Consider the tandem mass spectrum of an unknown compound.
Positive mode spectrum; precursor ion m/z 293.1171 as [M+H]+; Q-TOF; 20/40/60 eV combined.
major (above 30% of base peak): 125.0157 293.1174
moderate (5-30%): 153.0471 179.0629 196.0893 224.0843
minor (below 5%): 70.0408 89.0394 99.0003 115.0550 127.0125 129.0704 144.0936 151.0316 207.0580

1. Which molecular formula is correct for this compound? C14H17ClN4O
2. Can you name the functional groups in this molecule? amide; benzene ring; aryl chloride
3. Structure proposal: CC(Cc1ccc(Cl)cc1)NC(=O)C(C)n1cncn1
